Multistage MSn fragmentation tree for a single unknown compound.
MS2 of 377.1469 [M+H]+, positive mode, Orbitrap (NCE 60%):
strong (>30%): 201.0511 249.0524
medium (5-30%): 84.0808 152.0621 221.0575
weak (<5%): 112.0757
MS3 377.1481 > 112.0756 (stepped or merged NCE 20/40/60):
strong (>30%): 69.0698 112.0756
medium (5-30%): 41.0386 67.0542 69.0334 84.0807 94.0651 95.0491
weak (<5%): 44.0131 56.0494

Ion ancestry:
C20H20F3N2O2+ -(C14H10F3NO)-> C6H10NO+
{"formula": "C20H19F3N2O2", "smiles": "O=C(NC1CCCCNC1=O)c1ccccc1-c1ccc(C(F)(F)F)cc1"}
